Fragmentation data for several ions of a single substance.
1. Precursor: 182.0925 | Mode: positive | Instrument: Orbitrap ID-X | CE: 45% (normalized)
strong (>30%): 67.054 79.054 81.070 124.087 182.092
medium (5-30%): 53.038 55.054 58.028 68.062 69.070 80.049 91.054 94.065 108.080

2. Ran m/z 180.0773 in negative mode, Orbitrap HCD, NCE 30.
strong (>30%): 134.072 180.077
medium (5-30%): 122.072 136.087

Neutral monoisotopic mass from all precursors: 181.0852 from 182.0925 as [M+H]+; 181.0846 from 180.0773 as [M-H]-.
1. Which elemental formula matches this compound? C8H11N3O2
2. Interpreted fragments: from the [M+H]+ precursor, 124.087 C6H10N3+; 55.054 C4H7+; 53.038 C4H5+
3. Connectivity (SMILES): O=C(O)Cn1nnc2c1CCCC2
